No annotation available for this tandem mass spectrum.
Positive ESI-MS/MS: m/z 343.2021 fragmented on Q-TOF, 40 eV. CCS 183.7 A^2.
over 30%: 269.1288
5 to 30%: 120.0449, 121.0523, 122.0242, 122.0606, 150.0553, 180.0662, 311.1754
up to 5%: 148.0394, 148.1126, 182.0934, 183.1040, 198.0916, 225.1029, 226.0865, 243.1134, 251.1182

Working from [M+H]+: M = 343.2021 - 1.0073 = 342.1948 Da.
A 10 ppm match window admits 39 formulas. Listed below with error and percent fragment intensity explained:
C13H26N8OS -0.6 ppm, 84%
C20H26N2O3 +1.4 ppm, 98%
C15H27ClN6O +3.9 ppm, 86%
C14H27N6O2P +4.4 ppm, 83%
C13H23FN8O2 +5.9 ppm, 90%
Fragment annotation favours C20H26N2O3, with a +1.4 ppm error and RDBE of 9.
Proposed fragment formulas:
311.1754 C19H23N2O2+, loss of methanol (CH4O)
269.1288 C16H17N2O2+, loss of C4H10O
180.0662 C9H10NO3+, loss of C11H17N
150.0553 C8H8NO2+, loss of C12H19NO
122.0606 C7H8NO+, loss of C13H19NO2
122.0242 C6H4NO2+, loss of C14H23NO
121.0523 C7H7NO+, loss of C13H20NO2
Compound: c1cc(C(=O)N(c2cc(C)ccc2C)C(C)C)cn(CCOC)c1=O; Formula: C20H26N2O3
